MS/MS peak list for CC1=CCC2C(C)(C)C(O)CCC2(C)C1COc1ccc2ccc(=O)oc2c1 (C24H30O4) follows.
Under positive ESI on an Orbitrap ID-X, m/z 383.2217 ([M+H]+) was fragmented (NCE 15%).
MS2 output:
365.211/0.34
269.117/0.25
255.101/0.21
203.180/1.00
163.039/0.49
109.101/0.17
107.085/0.13
95.086/0.13
